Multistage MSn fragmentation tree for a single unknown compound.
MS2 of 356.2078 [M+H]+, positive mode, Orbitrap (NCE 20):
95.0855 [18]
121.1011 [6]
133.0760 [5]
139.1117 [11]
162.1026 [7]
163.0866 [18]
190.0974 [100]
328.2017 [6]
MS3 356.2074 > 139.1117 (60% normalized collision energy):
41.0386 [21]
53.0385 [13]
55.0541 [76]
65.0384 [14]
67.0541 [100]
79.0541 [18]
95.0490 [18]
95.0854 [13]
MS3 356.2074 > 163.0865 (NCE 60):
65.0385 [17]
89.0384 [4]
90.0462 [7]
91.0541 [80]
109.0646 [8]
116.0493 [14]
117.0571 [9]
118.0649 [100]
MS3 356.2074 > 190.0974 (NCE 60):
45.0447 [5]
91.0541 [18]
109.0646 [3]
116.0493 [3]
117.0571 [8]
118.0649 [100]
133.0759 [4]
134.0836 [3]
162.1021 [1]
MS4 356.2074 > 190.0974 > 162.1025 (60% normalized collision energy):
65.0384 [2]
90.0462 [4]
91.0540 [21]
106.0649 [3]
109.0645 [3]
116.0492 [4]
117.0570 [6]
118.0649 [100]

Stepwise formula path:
C19H26N5O2+ -(C10H11N5O)-> C9H15O+
{"formula": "C19H25N5O2", "smiles": "Cc1ccc(-c2nnn(CC(=O)NC3CCCC34CCOCC4)n2)cc1"}
